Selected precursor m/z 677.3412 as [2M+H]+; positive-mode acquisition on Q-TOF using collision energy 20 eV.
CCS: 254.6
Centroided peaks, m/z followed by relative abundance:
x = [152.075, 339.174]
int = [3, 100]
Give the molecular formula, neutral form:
C17H26N2O3S
Compound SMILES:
c12ccccc1CC(C)(CNC(=O)NC(C)CCS(C)(=O)=O)C2
